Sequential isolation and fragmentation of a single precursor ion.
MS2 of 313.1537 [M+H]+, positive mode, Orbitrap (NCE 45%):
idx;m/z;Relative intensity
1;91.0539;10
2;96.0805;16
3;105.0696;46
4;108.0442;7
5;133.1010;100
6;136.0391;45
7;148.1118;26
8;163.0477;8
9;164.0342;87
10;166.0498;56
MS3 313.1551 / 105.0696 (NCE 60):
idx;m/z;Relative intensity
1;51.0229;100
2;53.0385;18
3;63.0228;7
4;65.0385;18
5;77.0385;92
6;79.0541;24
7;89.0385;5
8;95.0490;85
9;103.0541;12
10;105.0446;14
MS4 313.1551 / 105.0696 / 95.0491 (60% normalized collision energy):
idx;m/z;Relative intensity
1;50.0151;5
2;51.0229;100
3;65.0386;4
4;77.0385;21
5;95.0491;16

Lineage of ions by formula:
C18H21N2O3+, minus C10H12N2O3 gives C8H9+
Formula: C18H20N2O3
Smiles: Cc1ncc(C(=O)O)cc1C(=O)NCc1ccc(C(C)C)cc1
